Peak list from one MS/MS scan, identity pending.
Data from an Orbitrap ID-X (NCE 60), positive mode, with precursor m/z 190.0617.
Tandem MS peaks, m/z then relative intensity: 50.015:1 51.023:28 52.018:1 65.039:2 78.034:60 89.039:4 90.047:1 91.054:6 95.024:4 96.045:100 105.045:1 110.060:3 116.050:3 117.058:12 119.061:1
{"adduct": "[M+H]+", "formula": "C9H7N3O2", "smiles": "O=C(O)c1cnn(-c2ccccn2)c1"}
